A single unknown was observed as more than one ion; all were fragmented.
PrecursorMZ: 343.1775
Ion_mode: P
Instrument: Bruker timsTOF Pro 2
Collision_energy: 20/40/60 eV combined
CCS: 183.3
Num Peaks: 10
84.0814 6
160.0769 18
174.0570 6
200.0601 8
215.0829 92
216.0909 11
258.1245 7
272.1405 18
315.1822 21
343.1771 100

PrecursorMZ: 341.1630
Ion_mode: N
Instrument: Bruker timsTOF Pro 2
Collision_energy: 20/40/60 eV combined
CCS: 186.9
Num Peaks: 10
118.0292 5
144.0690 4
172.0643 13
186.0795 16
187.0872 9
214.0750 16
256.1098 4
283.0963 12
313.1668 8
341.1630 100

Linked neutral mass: 342.1702 from 343.1775 as [M+H]+; 342.1703 from 341.1630 as [M-H]-
FORMULA: C18H22N4O3
FRAGMENTS: from the [M-H]- precursor, 313.1668 C17H21N4O2-; 214.0750 C12H10N2O2-; 187.0872 C11H11N2O-; 186.0795 C11H10N2O-; 172.0643 C10H8N2O-
SMILES: COc1cccc(-c2nc(C(=O)N3CCCNC(=O)C3C)c(C)[nH]2)c1
